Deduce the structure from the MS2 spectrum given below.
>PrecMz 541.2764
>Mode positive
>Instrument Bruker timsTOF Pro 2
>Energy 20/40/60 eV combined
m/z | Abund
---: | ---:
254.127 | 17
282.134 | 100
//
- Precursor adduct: [2M+Na]+
- Provide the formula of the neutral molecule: C13H17N5O
- What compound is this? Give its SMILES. CC1CCN(C(=O)c2ccc3nnnn3c2)C(C)C1
